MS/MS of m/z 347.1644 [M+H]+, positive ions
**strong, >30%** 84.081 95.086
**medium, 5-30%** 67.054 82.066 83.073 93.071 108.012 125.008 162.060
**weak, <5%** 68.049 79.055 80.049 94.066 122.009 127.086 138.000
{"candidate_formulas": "C15H26N2O5S (+2.5 ppm), C20H23FO4 (-2.6 ppm), C16H27FN2OS2 (+6.5 ppm), C15H29ClF2O2S (+7.6 ppm), C15H23FN2O6 (+9.0 ppm); 66 CHNOPSFCl formulas within 10 ppm", "formula": "C15H26N2O5S", "fragments": "162.060 C6H12NO2S+; 108.012 C2H6NO2S+; 95.086 C7H11+; 84.081 C5H10N+; 67.054 C5H7+", "rdbe": "4", "smiles": "CS(=O)(=O)N1CCC(NC(=O)C2(C(=O)O)CCCCCC2)CC1", "instrument": "Bruker timsTOF Pro 2", "collision_energy": "60 eV", "ccs": "174.3"}
